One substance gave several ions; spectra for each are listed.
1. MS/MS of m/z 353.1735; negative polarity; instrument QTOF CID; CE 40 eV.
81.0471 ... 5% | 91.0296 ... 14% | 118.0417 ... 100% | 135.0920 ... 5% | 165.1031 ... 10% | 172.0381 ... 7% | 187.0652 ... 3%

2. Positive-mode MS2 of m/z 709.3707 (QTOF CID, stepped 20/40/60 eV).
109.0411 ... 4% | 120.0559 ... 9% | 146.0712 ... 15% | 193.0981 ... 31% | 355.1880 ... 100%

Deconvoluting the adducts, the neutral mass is 354.1808 from 353.1735 as [M-H]-, 354.1817 from 709.3707 as [2M+H]+.
1. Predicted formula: C18H22N6O2
2. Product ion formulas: from the [M-H]- precursor, 165.1031 C9H13N2O-; 135.0920 C8H11N2-; 118.0417 C6H4N3-; 91.0296 C5H3N2-; 81.0471 C4H5N2-
3. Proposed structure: C(C)(NC(=O)c1cnn(C2CCOCC2)c1C)c1nnc2ccccn12
4. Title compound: 5-methyl-1-(oxan-4-yl)-N-(1-{[1,2,4]triazolo[4,3-a]pyridin-3-yl}ethyl)-1H-pyrazole-4-carboxamide
